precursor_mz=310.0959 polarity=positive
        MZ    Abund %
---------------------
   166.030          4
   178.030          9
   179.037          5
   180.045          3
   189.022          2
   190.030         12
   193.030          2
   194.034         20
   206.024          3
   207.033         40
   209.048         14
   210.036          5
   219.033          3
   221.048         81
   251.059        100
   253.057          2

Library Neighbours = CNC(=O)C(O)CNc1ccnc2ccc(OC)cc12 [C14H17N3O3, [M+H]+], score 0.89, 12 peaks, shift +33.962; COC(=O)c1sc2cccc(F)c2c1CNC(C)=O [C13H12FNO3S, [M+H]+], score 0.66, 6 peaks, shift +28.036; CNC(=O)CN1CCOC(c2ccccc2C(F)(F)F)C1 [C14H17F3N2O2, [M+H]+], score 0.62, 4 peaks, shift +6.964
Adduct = [M+H]+
Formula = C14H16ClN3O3
Fragments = 251.059 C12H12ClN2O2+, 221.048 C11H10ClN2O+, 209.048 C10H10ClN2O+, 207.033 C10H8ClN2O+, 179.037 C9H8ClN2+, 166.030 C11H4NO+
Groups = amide, alcohol, methoxy, benzene ring, pyridine, aryl chloride
Smiles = CNC(=O)C(O)CNc1c(Cl)cnc2ccc(OC)cc12
Name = 3-[(3-chloro-6-methoxyquinolin-4-yl)amino]-2-hydroxy-N-methylpropanamide
Instrument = Bruker timsTOF Pro 2
Collision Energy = 40 eV
Ccs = 168.0
